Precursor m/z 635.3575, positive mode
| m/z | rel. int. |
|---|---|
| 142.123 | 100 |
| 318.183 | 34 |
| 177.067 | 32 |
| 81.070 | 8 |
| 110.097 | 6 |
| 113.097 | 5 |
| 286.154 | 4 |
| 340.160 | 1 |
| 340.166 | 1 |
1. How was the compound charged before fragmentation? [2M+H]+
2. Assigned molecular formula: C17H23N3O3
3. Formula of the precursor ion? C34H47N6O6+
4. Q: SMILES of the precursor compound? COc1ccccc1-c1nnc(CNC2CCCCC2OC)o1
5. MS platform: Bruker timsTOF Pro 2
6. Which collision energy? 40 eV
7. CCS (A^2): 245.7
